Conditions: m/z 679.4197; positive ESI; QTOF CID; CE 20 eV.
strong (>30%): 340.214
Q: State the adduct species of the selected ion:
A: [2M+H]+
Q: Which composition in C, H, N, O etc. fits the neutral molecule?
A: C19H25N5O
